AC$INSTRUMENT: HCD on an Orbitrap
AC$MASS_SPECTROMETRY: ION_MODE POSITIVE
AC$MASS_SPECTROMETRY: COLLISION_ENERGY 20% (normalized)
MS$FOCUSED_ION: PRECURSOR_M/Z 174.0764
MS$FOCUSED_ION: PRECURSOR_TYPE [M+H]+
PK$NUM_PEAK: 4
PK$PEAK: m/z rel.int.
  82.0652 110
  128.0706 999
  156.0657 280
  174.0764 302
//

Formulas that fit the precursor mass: C7H11NO4 (+1.8 ppm). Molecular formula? C7H11NO4. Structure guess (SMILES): NC1(C(=O)O)CCC(C(=O)O)C1. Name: trans-ACPD.
